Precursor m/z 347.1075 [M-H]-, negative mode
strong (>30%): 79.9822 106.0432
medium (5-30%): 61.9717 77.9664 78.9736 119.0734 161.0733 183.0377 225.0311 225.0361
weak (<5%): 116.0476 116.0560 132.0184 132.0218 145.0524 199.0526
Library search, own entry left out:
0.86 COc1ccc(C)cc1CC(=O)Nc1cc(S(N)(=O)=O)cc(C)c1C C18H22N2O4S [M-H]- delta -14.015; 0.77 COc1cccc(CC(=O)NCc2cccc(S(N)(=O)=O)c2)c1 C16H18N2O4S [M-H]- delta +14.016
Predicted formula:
C17H20N2O4S
Which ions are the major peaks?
106.0432 C7H6O-; 79.9822 H2NO2S-; 78.9736 HNO2S-
Assigned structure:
COc1ccccc1CC(=O)Nc1cc(S(N)(=O)=O)cc(C)c1C
Compound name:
N-(2,3-dimethyl-5-sulfamoylphenyl)-2-(2-methoxyphenyl)acetamide
MS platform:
Bruker timsTOF Pro 2
CE:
60 eV
Collision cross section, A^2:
185.0
